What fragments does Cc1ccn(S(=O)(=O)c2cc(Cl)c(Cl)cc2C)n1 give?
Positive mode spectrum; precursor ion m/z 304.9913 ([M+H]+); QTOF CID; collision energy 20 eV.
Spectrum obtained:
strong (>30%): 158.9771 222.9388 [C7H5Cl2O2S+]
medium (5-30%): 186.9830 304.9912 [C11H11Cl2N2O2S+]
weak (<5%): 174.9713
Collision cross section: 160.9
